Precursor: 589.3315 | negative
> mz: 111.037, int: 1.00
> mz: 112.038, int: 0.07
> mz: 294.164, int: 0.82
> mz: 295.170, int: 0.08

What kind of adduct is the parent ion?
[2M-H]-
What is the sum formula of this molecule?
C15H22FN3O2
Key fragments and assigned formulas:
111.037 C5H4FN2-
Output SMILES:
CC(C)(C)C1OCCC1CNC(=O)Nc1ccncc1F
Give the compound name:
3-{[(2S,3R)-2-tert-butyloxolan-3-yl]methyl}-1-(3-fluoropyridin-4-yl)urea
Which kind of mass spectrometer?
Bruker timsTOF Pro 2
Collision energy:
20/40/60 eV combined
CCS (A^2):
241.6
